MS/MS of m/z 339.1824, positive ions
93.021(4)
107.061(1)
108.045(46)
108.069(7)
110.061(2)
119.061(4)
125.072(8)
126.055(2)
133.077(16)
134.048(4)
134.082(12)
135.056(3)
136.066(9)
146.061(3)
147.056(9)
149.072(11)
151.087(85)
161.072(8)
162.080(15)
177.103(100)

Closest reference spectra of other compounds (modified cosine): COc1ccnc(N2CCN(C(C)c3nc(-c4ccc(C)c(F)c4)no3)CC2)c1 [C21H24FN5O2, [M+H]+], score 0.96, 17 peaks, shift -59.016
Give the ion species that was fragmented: [M+H]+
Exact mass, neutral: 338.1743
Molecular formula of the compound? C19H22N4O2
Which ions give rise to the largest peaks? 177.103 C10H13N2O+; 162.080 C9H10N2O+; 151.087 C8H11N2O+; 133.077 C8H9N2+; 108.045 C6H6NO+
Give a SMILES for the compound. COc1ccnc(N2CCN(C(C)c3nc4ccccc4o3)CC2)c1
Which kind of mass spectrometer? Bruker timsTOF Pro 2
Which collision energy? 60 eV
Collision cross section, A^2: 180.8
